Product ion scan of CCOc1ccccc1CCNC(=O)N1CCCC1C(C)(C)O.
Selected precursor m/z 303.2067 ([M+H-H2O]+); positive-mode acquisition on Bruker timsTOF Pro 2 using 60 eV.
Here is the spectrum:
'77.039','22' C6H5+;
'82.065','18' C5H8N+;
'84.081','48' C5H10N+;
'91.055','16' C7H7+;
'93.071','14' C7H9+;
'95.086','14' C7H11+;
'96.082','66' C6H10N+;
'97.089','79' C6H11N+;
'103.055','23' C8H7+;
'110.097','19' C7H12N+;
'112.112','100' C7H14N+;
'121.066','19' C8H9O+
Collision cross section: 169.7
